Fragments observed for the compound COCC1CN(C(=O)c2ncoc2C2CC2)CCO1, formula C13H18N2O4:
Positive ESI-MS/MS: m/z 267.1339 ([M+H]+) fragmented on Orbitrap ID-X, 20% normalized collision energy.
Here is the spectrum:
**High, > 30 %** 267.1338 [C13H19N2O4+] 179.0815 [C9H11N2O2+] 154.0497
**Mid, 5–30 %** 235.1077 [C12H15N2O3+] 180.0656 [C9H10NO3+] 136.0393 [C7H6NO2+] 108.0443 [C6H6NO+] 82.0650 [C5H8N+] 71.0490 [C4H7O+]
**Low, ≤ 5 %** 209.0920 [C10H13N2O3+] 102.0548 [C4H8NO2+]
